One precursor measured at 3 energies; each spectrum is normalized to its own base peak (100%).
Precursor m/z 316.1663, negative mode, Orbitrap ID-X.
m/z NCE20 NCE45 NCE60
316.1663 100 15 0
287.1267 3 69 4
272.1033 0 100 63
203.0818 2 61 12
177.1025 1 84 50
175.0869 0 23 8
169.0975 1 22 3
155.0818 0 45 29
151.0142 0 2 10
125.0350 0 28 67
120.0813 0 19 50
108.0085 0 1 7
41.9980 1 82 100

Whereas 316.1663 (C17H22N3O3-) is the most intense fragment under gentle conditions, 41.9980 (CNO-) prevails under harsh ones.
Q: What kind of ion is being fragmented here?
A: [M-H]-
Q: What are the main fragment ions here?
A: 287.1267 C15H17N3O3-; 272.1033 C14H14N3O3-; 203.0818 C11H11N2O2-; 177.1025 C10H13N2O-; 175.0869 C10H11N2O-; 169.0975 C8H13N2O2-; 155.0818 C7H11N2O2-; 125.0350 C5H5N2O2-
Q: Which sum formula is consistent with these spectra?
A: C17H23N3O3
Q: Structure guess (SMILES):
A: CCC1(CC)NC(=O)N(CC(=O)Nc2cc(C)cc(C)c2)C1=O
